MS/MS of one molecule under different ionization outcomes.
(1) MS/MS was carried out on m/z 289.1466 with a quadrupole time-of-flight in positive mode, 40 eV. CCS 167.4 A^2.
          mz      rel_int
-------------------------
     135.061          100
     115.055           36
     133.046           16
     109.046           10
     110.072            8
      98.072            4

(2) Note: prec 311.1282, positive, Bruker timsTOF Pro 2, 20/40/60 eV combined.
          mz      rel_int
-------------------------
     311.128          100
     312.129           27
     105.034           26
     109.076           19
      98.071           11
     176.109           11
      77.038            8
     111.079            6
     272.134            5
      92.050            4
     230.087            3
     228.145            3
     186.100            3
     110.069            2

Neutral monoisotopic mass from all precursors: 288.1393 from 289.1466 as [M+H]+; 288.1390 from 311.1282 as [M+Na]+.
{"formula": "C15H17FN4O", "fragments": "from the [M+H]+ precursor, 135.061 C9H8F+, 133.046 C9H6F+, 109.046 C7H6F+, 98.072 C4H8N3+", "smiles": "Cc1nnc(CNC(=O)C2(c3ccccc3F)CC2)n1C"}
